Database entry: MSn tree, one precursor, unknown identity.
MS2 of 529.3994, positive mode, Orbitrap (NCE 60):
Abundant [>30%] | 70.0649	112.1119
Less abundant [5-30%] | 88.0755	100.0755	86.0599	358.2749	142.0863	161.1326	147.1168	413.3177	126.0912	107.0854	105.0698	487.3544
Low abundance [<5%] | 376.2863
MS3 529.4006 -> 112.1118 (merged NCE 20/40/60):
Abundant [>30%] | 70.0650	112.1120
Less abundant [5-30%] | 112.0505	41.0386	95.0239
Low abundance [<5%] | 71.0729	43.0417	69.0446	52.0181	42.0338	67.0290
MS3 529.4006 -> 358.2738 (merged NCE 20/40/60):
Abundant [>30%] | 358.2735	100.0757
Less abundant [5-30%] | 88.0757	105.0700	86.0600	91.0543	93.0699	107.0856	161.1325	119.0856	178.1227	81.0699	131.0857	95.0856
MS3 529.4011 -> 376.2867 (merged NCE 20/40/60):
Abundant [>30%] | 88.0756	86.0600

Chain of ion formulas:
C32H53N2O4+ -(C25H39NO4)-> C7H14N+
C32H53N2O4+ -(C9H17NO2)-> C23H36NO2+
C32H53N2O4+ -(C9H15NO)-> C23H38NO3+
- In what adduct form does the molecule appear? [M]+
- Give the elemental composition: C32H53N2O4+
- To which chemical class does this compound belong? Steroids and steroid derivatives / Steroid esters
- Putative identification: Rocuronium
- Structure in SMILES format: C=CC[N+]1(C2CC3C4CCC5CC(O)C(N6CCOCC6)CC5(C)C4CCC3(C)C2OC(C)=O)CCCC1
